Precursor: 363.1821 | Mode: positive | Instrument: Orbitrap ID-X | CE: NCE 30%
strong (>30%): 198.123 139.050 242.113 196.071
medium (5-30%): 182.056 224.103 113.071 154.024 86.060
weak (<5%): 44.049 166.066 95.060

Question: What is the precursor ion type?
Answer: [M+H]+
Question: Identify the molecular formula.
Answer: C18H23FN4O3
Question: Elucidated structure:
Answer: CCc1ccc(NC(=O)N2CCC3(C2)NC(=O)N(C(C)C)C3=O)cc1F
